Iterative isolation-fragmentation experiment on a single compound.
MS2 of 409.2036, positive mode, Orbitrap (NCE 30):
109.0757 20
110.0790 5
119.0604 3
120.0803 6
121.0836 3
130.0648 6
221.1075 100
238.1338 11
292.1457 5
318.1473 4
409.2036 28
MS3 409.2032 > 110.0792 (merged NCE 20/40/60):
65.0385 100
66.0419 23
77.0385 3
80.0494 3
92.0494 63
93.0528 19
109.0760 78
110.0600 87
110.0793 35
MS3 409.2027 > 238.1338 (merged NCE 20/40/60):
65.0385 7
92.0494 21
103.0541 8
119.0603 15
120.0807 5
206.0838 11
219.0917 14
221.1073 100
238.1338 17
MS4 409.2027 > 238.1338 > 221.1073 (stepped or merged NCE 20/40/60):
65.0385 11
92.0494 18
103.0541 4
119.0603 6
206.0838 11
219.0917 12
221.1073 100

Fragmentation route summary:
C26H25N4O+ -(C11H9NO)-> C15H16N3+ -(H3N)-> C15H13N2+
Adduct	[M+H]+
Formula	C26H24N4O
Smiles	c1cccc2nc(C(Cc3ccccc3)NC(=O)CCn3ccc4ccccc43)[nH]c12
